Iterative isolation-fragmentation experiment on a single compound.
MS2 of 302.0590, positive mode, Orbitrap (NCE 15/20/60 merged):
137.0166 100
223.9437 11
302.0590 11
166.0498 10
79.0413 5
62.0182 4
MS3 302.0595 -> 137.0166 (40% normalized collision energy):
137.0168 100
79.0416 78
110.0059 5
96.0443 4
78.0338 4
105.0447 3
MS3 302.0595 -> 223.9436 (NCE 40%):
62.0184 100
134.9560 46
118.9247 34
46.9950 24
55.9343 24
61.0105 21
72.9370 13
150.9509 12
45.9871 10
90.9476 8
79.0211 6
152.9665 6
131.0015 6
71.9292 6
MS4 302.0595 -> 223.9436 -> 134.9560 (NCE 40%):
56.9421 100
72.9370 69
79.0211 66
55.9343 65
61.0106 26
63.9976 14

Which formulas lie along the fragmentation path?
C14H12N3O3S+ -(C8H7NO3)-> C6H5N2S+
Q: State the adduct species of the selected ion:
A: [M+H]+
Q: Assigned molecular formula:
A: C14H11N3O3S
Q: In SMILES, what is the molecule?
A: O=C(NC(=S)Nc1cccnc1)c1ccc2c(c1)OCO2
